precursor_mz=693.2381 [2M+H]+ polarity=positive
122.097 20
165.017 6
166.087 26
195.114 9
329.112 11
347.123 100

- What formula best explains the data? C18H19FN2O2S
- Key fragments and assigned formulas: 329.112 C18H18FN2OS+, 166.087 C9H12NO2+, 165.017 C9H6FS+, 122.097 C8H12N+
- Name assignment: N-[(5-fluoro-1-benzothiophen-2-yl)methyl]-2-hydroxy-4-azatricyclo[4.2.1.0,3,7]nonane-4-carboxamide
- What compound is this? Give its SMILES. O=C(NCc1cc2cc(F)ccc2s1)N1CC2CC3CC2C1C3O
- Which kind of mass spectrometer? Bruker timsTOF Pro 2
- CE: 20/40/60 eV combined
- Collision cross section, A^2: 237.1
